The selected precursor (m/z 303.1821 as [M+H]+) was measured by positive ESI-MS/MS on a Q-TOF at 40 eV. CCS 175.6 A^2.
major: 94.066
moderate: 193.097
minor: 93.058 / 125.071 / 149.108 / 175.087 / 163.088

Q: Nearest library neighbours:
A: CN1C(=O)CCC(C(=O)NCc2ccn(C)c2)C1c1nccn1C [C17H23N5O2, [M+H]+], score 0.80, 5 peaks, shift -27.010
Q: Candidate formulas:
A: C16H22N4O2 (+1.8 ppm), C15H26O6 (+6.2 ppm), C13H26N4O2S (-9.3 ppm); 16 CHNOPSFCl formulas within 10 ppm
Q: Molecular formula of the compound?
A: C16H22N4O2
Q: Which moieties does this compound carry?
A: amide, imidazole
Q: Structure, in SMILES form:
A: CCn1ccnc1C1OCCC1C(=O)NCc1cccn1C
